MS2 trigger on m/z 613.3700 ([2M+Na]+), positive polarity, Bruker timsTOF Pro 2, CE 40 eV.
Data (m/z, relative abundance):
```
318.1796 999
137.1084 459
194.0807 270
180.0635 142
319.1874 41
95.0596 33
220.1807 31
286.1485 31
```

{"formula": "C15H25N3O3", "fragments": "318.1796 C15H25N3NaO3+; 220.1807 C13H22N3+; 180.0635 C7H11NNaO3+; 137.1084 C8H13N2+; 95.0596 C5H7N2+", "rdbe": "5", "groups": "carboxylic acid, methoxy, tertiary amine, pyrrolidine, pyrazole", "smiles": "COCC1(C(=O)O)CCCN1Cc1cn(C(C)C)nc1C"}
